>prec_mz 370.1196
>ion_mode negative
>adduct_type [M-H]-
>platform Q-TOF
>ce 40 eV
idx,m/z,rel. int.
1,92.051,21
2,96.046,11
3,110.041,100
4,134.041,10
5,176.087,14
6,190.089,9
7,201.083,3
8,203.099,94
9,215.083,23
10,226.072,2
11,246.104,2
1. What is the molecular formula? C19H18FN3O4
2. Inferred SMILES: n1cc(C(=O)NCc2ccc(C(=O)O)o2)c(C(C)C)n1-c1ccc(F)cc1
